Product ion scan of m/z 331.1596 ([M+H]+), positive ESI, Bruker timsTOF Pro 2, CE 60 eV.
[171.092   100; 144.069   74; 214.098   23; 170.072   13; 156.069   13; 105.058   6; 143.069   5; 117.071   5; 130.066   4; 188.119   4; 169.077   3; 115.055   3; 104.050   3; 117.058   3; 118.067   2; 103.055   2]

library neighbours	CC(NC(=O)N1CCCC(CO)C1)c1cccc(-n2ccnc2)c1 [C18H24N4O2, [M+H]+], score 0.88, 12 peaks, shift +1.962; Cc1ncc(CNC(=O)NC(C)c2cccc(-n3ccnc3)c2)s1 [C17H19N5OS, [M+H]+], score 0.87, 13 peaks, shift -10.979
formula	C17H22N4OS
fragments	214.098 C12H12N3O+, 171.092 C11H11N2+, 144.069 C9H8N2+
groups	urea, thioether, benzene ring, imidazole
smiles	CC(NC(=O)NC1CCSCC1)c1cccc(-n2ccnc2)c1
